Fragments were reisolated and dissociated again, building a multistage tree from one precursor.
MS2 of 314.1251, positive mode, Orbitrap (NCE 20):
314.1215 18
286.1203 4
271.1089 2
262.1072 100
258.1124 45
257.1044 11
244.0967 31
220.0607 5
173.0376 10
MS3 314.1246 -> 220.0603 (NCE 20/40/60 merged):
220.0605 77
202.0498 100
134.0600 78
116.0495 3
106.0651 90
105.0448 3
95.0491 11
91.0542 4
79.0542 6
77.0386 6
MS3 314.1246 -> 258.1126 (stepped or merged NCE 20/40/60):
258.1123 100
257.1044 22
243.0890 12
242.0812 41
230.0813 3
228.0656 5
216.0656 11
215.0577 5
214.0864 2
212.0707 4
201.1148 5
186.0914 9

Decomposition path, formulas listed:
C15H16N5O3+ -(C3H10O3)-> C12H6N5+
Q: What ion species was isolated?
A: [M+H]+
Q: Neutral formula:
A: C15H15N5O3
Q: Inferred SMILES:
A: CC(C)c1ccc2c(c1)c(O)c(C(=O)c1nn[nH]n1)c(=O)n2C
Q: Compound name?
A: 4-hydroxy-6-isopropyl-1-methyl-3-(1H-tetraazol-5-ylcarbonyl)-2(1H)-quinolinone
